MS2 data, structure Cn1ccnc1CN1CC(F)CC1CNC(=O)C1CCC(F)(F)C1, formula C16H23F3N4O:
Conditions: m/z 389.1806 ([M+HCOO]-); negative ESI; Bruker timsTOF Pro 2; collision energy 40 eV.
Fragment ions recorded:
above 30% of base peak	303.163
5-30%	283.157
below 5%	65.039
Ion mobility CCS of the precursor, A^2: 189.1
